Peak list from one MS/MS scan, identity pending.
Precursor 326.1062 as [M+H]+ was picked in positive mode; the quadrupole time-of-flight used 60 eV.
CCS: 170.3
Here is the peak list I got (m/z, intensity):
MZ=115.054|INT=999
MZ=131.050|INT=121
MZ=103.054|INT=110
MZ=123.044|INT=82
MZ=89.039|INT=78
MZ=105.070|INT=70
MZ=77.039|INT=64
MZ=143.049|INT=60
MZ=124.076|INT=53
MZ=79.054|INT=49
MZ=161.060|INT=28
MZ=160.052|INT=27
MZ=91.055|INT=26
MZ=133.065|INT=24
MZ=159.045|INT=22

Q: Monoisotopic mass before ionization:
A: 325.0984
Q: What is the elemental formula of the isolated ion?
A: C15H20NO5S+
Q: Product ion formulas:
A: 143.049 C10H7O+; 131.050 C9H7O+; 123.044 C7H7O2+; 115.054 C9H7+; 105.070 C8H9+; 103.054 C8H7+; 89.039 C7H5+; 77.039 C6H5+
Q: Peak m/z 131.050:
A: C9H7O+
Q: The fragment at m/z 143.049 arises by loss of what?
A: C5H13NO4S
Q: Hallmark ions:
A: 77.039 = phenyl
Q: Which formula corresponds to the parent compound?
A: C15H19NO5S
Q: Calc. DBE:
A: 7
Q: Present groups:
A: sulfonamide, benzene ring, furan
Q: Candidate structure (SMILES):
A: CCOc1ccccc1OCc1ccc(S(=O)(=O)N(C)C)o1
Q: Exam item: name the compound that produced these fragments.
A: 5-[(2-ethoxyphenoxy)methyl]-N,N-dimethylfuran-2-sulfonamide
